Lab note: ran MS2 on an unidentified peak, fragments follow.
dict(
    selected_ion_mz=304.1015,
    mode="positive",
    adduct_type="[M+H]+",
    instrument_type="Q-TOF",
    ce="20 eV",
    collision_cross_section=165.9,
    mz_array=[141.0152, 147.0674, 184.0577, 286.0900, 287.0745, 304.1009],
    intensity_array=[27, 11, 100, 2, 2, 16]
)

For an [M+H]+ ion, the uncharged species has mass 304.1015 - 1.0073 = 303.0942 Da.
Of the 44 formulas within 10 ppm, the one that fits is C14H11F2N5O (+3.5 ppm, RDBE 11).
Explained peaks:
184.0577 C9H8F2NO+, loss of C5H4N4
141.0152 C7H3F2O+, loss of C7H9N5
Substructures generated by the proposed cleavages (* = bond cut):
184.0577 *CCNC(=O)c1c(F)cccc1F
141.0152 *C(=O)c1c(F)cccc1F
Correct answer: N#Cc1nccnc1NCCNC(=O)c1c(F)cccc1F with formula C14H11F2N5O
